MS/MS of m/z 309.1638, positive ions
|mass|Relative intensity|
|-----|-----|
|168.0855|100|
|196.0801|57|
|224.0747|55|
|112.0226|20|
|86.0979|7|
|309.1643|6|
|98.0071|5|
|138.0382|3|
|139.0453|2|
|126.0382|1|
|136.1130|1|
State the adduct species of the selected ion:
[M+H]+
What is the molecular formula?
C16H24N2O2S
Which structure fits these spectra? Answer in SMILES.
CCC1CCc2c(sc(=O)n2CC(=O)N2CCCCC2)C1
Instrument:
Bruker timsTOF Pro 2
CE:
stepped 20/40/60 eV
CCS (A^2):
174.6
